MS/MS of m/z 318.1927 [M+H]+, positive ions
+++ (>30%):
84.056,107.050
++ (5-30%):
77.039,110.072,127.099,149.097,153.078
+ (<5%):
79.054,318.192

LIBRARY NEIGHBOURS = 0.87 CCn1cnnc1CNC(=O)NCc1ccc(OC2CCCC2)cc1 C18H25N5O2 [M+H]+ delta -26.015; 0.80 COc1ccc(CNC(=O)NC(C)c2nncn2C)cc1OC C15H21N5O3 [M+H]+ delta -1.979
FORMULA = C16H23N5O2
SMILES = CC(C)Oc1ccc(CNC(=O)NC(C)c2nncn2C)cc1
INSTRUMENT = Bruker timsTOF Pro 2
COLLISION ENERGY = 20/40/60 eV combined
CCS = 178.9
